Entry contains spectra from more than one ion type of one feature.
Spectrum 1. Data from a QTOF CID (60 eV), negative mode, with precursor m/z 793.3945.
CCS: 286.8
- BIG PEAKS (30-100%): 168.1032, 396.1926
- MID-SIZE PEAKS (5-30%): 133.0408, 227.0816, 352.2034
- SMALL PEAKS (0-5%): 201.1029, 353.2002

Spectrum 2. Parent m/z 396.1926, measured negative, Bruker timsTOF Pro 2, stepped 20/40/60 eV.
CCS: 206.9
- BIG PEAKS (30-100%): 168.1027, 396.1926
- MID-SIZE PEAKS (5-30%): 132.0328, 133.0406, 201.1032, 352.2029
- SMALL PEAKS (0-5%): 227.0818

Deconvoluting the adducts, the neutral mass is 397.2009 from 793.3945 as [2M-H]-, 397.1999 from 396.1926 as [M-H]-.
1. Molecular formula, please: C22H27N3O4
2. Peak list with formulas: from the [M-H]- precursor, 352.2029 C21H26N3O2-; 201.1032 C12H13N2O-; 168.1027 C9H14NO2-; 133.0406 C7H5N2O-; 132.0328 C7H4N2O-
3. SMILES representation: O=C(O)C1CC2CCCCC2N1C(=O)C1CCN(c2nc3ccccc3o2)CC1
